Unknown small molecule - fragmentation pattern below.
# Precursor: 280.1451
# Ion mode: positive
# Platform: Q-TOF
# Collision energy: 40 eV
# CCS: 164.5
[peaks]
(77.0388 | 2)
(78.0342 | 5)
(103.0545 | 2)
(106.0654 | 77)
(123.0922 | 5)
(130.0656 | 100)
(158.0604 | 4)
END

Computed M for [M+H]+: 280.1451 - 1.0073 = 279.1378
10 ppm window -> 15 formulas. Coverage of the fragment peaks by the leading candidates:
C14H18FN3O2 -1.7 ppm, 100%
C17H17N3O +2.4 ppm, 100%
C7H15F2N9O +3.8 ppm, 100%
C10H14FN9 +7.9 ppm, 98%
C14H21N3OS -9.7 ppm, 100%
Tied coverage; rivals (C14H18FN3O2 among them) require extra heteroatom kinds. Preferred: C17H17N3O, +2.4 ppm, RDBE 11.
Formulas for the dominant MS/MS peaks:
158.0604 C10H8NO+, loss of C7H10N2
130.0656 C9H8N+, loss of C8H10N2O; indolylmethyl (quinolinium)
123.0922 C7H11N2+, loss of C10H7NO
106.0654 C7H8N+, loss of C10H10N2O
78.0342 C5H4N+, loss of C12H14N2O
Matched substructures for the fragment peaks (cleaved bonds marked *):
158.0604 *C(=O)Cc1c[nH]c2ccccc12
130.0656 *Cc1c[nH]c2ccccc12
123.0922 *NC(C)c1ccccn1
106.0654 *C(C)c1ccccn1
The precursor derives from 2-(1H-indol-3-yl)-N-[1-(pyridin-2-yl)ethyl]acetamide (C17H17N3O), SMILES CC(NC(=O)Cc1c[nH]c2ccccc12)c1ccccn1.
